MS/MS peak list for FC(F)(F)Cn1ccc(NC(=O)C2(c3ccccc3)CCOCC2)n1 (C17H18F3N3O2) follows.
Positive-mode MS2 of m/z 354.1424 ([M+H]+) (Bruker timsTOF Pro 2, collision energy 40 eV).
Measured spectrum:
big peaks: 91.0548, 105.0706, 117.0707, 131.0864, 143.0866, 161.0971
mid-size peaks: 103.0552, 115.0551, 128.0631, 133.0658, 166.0595
small peaks: 116.0623
